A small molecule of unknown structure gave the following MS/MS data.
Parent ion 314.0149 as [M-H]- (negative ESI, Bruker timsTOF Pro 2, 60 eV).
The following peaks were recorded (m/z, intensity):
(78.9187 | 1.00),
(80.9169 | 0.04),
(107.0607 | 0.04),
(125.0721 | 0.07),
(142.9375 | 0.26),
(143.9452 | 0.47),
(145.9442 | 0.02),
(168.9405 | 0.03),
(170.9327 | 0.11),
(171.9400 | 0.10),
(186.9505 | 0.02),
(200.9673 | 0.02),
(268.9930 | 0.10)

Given [M-H]-, one obtains M = 314.0149 + 1.0073 = 315.0222 Da.
Allowing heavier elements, C11H14BrN3O3 fits at +1.0 ppm (RDBE 6).
Product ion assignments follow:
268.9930 C10H10BrN2O2-, loss of formamide (or NH3 + CO) (CH3NO)
171.9400 C5H3BrNO-, loss of C6H10N2O2
170.9327 C5H2BrNO-, loss of C6H11N2O2
143.9452 C4H3BrN-, loss of C7H10N2O3
142.9375 C4H2BrN-, loss of C7H11N2O3
125.0721 C6H9N2O-, loss of C5H4BrNO2
78.9187 Br-, loss of C11H13N3O3; bromide
Product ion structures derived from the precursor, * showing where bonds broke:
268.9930 *C1(O)CCCN(C(=O)c2cc(Br)c[nH]2)C1
171.9400 *C(=O)c1cc(Br)c[nH]1
170.9327 *C(=O)c1cc(Br)c[nH]1
143.9452 *c1cc(Br)c[nH]1
It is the C11H14BrN3O3 compound drawn as NC(=O)C1(O)CCCN(C(=O)c2cc(Br)c[nH]2)C1.
